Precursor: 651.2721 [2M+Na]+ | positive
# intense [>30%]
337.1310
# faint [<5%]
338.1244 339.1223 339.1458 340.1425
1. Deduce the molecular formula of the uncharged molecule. C13H22N4O3S
2. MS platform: Bruker timsTOF Pro 2
3. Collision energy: 20 eV
4. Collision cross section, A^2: 238.7
